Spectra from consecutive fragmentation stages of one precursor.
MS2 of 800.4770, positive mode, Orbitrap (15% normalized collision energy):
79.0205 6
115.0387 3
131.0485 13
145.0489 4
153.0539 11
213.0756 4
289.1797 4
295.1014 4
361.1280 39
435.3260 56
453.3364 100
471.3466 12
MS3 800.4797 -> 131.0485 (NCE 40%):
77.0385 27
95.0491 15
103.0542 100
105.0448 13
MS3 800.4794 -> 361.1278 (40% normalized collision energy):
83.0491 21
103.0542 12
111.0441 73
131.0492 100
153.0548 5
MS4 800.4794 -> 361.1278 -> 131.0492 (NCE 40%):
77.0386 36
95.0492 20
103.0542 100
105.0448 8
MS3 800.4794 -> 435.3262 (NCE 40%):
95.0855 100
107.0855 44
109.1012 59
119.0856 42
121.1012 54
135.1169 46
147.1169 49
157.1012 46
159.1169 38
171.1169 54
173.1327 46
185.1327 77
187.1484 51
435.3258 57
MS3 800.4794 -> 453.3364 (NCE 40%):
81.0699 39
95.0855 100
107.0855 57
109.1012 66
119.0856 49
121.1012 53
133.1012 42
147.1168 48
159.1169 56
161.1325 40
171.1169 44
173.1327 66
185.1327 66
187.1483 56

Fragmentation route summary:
C41H70NO14+ -(C11H27NO12)-> C30H43O2+
C41H70NO14+ -(C11H25NO11)-> C30H45O3+
{"adduct": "[M+NH4]+", "formula": "C41H66O14", "class": "Steroidal glycosides", "smiles": "CC(=CCCC(C)C1CC(O)C2(C)C3CCC4C(C)(C)C(OC5OCC(O)C(O)C5OC5OC(CO)C(O)C(O)C5O)CCC45CC35CC(O)C12C)C(=O)O"}
